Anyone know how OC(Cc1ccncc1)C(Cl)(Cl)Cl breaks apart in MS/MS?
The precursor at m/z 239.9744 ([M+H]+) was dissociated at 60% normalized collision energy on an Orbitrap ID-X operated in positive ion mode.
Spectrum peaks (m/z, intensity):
203.998 56 C8H8Cl2NO+
186.995 79 C8H7Cl2N+
152.026 66 C8H7ClN+
140.026 105 C7H7ClN+
122.060 30 C7H8NO+
106.065 87 C7H8N+
104.049 55 C7H6N+
94.065 28 C6H8N+
93.057 999 C6H7N+
80.049 165 C5H6N+
